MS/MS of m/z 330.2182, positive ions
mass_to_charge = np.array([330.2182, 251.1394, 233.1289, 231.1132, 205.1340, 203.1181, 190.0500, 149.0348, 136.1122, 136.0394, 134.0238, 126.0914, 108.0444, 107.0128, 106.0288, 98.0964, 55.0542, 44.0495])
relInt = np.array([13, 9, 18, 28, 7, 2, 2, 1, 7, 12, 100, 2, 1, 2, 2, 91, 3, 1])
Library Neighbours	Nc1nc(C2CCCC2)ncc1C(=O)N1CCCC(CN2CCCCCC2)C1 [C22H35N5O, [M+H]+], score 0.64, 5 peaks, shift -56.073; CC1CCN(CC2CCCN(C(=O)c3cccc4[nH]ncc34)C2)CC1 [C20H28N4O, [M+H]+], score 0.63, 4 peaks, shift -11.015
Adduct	[M+H]+
Formula	C19H27N3O2
Fragments	233.1289 C13H17N2O2+; 231.1132 C13H15N2O2+; 205.1340 C12H17N2O+; 136.0394 C7H6NO2+; 134.0238 C7H4NO2+; 98.0964 C6H12N+; 55.0542 C4H7+
Smiles	O=C(c1cncc(C(=O)N2CCCCCC2)c1)N1CCCCCC1
Instrument	Orbitrap ID-X
Collision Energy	NCE 45
